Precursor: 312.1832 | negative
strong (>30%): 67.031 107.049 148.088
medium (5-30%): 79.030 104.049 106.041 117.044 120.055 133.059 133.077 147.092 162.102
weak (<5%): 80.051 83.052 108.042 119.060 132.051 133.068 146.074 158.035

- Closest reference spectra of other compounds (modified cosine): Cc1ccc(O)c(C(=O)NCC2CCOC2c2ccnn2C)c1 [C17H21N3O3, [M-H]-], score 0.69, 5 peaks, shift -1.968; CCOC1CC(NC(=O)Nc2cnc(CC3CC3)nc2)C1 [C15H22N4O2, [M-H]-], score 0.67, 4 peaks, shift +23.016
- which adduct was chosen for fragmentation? [M-H]-
- Top-ranked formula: C17H23N5O
- Major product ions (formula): 162.102 C9H12N3-; 106.041 C5H4N3-; 104.049 C7H6N-; 79.030 C4H3N2-; 67.031 C3H3N2-
- Identify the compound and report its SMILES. OC1CC(Cn2cccn2)CC1Nc1cc(CC2CC2)ncn1
- Identified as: rac-(1R,2R)-2-{[6-(cyclopropylmethyl)pyrimidin-4-yl]amino}-4-[(1H-pyrazol-1-yl)methyl]cyclopentan-1-ol
- Instrument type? Bruker timsTOF Pro 2
- Collision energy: 60 eV
- CCS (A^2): 193.6
